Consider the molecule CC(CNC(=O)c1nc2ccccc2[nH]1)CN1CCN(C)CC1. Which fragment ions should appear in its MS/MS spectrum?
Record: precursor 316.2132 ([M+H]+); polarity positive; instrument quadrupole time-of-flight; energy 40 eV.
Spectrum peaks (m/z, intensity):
- peak 98.0841 31 [C5H10N2+]
- peak 101.1078 32 [C5H13N2+]
- peak 119.0610 242 [C7H7N2+]
- peak 141.1029 217 [C7H13N2O+]
- peak 145.0404 345 [C8H5N2O+]
- peak 174.0668 416 [C9H8N3O+]
- peak 196.1453 74 [C10H18N3O+]
- peak 198.1610 999 [C10H20N3O+]
- peak 216.1143 126 [C12H14N3O+]
CCS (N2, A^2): 180.2
